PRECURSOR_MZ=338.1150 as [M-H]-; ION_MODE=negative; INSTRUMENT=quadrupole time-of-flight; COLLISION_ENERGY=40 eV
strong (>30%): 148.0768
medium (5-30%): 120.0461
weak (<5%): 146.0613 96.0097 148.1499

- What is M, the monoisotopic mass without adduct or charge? 339.1219
- Can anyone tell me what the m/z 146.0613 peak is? C9H8NO-
- Formula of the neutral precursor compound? C18H17N3O4
- RDB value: 12
- Best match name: 3-[3-(furan-3-yl)-1,2,4-oxadiazol-5-yl]-1-(8-hydroxy-1,2,3,4-tetrahydroquinolin-1-yl)propan-1-one
- In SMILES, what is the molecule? O=C(CCc1nc(-c2ccoc2)no1)N1CCCc2cccc(O)c21
